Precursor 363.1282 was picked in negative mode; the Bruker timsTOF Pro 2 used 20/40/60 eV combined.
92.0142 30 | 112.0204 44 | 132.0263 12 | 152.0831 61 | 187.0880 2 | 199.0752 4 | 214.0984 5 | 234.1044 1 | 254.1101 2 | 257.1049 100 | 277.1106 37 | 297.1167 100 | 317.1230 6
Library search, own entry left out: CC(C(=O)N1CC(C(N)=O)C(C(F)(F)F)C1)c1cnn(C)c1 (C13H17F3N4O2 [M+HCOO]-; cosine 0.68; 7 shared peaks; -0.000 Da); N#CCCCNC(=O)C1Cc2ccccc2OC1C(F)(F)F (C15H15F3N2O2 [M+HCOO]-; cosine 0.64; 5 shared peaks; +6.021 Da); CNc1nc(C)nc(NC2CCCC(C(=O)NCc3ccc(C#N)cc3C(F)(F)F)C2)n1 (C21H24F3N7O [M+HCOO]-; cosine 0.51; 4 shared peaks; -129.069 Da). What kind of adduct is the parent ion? [M+HCOO]-. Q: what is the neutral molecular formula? C13H17F3N4O2. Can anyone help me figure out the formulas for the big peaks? 317.1230 C13H16F3N4O2-, 297.1167 C13H15F2N4O2-, 277.1106 C13H14FN4O2-, 257.1049 C13H13N4O2-, 152.0831 C7H10N3O-, 132.0263 C5H4F2NO-, 112.0204 C5H3FNO-, 92.0142 C5H2NO-. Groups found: amide, methoxy, pyrrolidine, pyrimidine, trifluoromethyl. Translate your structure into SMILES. n1c(C)cc(N2CC(C(N)=O)C(C(F)(F)F)C2)nc1COC.
